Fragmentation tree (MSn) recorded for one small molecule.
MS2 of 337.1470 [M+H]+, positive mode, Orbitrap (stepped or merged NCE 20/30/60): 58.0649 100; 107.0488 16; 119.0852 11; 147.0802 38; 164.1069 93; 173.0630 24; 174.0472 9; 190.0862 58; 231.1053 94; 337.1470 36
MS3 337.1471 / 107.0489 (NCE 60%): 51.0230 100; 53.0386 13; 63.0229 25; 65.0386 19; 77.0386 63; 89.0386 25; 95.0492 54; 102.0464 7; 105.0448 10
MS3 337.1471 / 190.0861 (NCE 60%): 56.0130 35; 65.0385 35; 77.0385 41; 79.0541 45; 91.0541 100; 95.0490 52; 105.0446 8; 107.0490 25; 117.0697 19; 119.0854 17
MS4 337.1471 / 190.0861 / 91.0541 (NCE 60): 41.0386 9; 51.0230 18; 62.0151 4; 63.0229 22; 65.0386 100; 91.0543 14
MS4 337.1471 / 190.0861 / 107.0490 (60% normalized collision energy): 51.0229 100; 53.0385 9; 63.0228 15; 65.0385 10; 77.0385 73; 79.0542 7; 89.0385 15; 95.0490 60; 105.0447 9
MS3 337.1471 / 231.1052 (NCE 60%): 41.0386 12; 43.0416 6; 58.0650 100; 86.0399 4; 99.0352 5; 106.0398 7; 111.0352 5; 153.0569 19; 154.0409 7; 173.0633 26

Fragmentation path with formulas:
C16H19F2N4O2+, minus C9H12F2N4O gives C7H7O+
C16H19F2N4O2+, minus C5H7F2N3 gives C11H12NO2+, minus C4H5NO2 gives C7H7+
C16H19F2N4O2+, minus C5H7F2N3 gives C11H12NO2+, minus C4H5NO gives C7H7O+
C16H19F2N4O2+, minus C7H6O gives C9H13F2N4O+
{"formula": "C16H18F2N4O2", "smiles": "CC1COc2ccccc2CN1C(=O)Nc1ccn(CC(F)F)n1"}
